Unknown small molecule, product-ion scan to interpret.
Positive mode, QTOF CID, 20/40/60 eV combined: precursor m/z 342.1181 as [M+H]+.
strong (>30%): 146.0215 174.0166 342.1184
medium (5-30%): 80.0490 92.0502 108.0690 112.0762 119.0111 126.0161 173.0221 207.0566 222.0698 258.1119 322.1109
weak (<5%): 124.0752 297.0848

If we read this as [M+H]+, the neutral should be 342.1181 - 1.0073 = 341.1108 Da.
formula_candidates=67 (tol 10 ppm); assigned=C14H14F3N5O2; error=+2.5 ppm; rdbe=9
Taking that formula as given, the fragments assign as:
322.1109 C14H14F2N5O2+, loss of hydrogen fluoride (FH)
207.0566 C10H8FN2O2+, loss of C4H7F2N3
174.0166 C7H3F3NO+, loss of C7H12N4O
146.0215 C6H3F3N+, loss of C8H12N4O2
112.0762 C6H10NO+, loss of C8H5F3N4O
80.0490 C5H6N+, loss of C9H9F3N4O2
Substructures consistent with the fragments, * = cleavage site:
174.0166 *C(=O)c1ccncc1C(F)(F)F
146.0215 *c1ccncc1C(F)(F)F
80.0490 *c1ccncc1*
Solution: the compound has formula C14H14F3N5O2 and SMILES COC1CN(C(=O)c2ccncc2C(F)(F)F)CC1c1c[nH]nn1.
